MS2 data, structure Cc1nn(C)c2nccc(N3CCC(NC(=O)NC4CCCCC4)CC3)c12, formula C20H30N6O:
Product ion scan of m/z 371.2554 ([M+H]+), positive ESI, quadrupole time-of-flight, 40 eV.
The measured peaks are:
371.256, 3% "C20H31N6O+" | 272.151, 100% "C14H18N5O+" | 246.172, 9% "C13H20N5+" | 229.146, 97% "C13H17N4+" | 201.114, 4% "C11H13N4+" | 187.099, 3% "C10H11N4+" | 175.099, 12% "C9H11N4+"
